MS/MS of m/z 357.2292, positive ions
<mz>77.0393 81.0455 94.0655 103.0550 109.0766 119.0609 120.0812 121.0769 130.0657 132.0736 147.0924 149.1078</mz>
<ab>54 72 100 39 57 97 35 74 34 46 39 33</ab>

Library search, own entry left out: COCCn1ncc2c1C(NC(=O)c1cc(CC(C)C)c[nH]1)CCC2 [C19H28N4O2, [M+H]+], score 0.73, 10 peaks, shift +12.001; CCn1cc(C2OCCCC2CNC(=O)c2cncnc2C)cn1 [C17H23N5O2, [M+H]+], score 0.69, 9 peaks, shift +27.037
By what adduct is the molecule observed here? [M+H]+
Molecular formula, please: C20H28N4O2
Precursor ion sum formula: C20H29N4O2+
Motif-indicating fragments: 77.0393 = phenyl
Annotation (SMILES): C1(c2ccnn2CC)OCCCC1CNCCc1cccc(C(N)=O)c1
Which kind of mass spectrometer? Bruker timsTOF Pro 2
Collision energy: 60 eV
CCS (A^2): 189.5
